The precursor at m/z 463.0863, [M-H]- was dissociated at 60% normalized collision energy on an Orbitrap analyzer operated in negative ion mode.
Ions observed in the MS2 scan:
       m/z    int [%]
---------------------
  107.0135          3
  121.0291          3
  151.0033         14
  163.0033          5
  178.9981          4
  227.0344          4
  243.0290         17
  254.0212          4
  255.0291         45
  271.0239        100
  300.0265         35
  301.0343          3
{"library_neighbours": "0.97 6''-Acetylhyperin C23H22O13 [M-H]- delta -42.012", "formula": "C21H20O12", "fragments": "300.0265 C15H8O7-, 271.0239 C14H7O6-, 255.0291 C14H7O5-", "class": "Flavonoids / Flavonoid glycosides", "np_class": "Shikimates and Phenylpropanoids > Flavonoids > Flavonols", "groups": "phenol, alcohol, glycoside, benzene ring", "smiles": "O=c1c(OC2OC(CO)C(O)C(O)C2O)c(-c2ccc(O)c(O)c2)oc2cc(O)cc(O)c12", "reported_from": "Hypericum perforatum, Malus pumila, Malus domestica, Crataegus monogyna and 1006 more"}
